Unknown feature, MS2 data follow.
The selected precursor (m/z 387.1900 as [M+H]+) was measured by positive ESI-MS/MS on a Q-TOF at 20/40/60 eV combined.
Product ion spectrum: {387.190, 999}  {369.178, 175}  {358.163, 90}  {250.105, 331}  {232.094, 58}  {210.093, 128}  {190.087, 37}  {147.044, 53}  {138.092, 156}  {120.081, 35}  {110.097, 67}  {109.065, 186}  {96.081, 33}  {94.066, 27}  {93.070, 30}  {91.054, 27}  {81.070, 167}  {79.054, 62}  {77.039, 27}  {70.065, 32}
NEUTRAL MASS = 386.1817
PRECURSOR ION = C19H26F3N2O3+
FRAGMENTS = 369.178 C19H24F3N2O2+, 250.105 C11H15F3NO2+, 138.092 C8H12NO+, 109.065 C7H9O+, 81.070 C6H9+
NEUTRAL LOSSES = H2O (water) to 369.178
FORMULA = C19H25F3N2O3
RDBE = 7
GROUPS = amide, alcohol, secondary amine, benzene ring, piperidine, trifluoromethyl
NAME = N-{2-hydroxy-3-[2-(trifluoromethyl)phenoxy]propyl}-N-methyl-6-azaspiro[2.5]octane-1-carboxamide
SMILES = O=C(C1CC12CCNCC2)N(C)CC(O)COc1ccccc1C(F)(F)F
